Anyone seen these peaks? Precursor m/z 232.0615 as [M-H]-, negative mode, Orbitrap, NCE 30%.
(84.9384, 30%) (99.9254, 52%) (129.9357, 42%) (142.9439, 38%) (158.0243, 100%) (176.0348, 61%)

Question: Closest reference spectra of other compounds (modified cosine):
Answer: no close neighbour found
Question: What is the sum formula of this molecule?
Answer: C12H11NO4
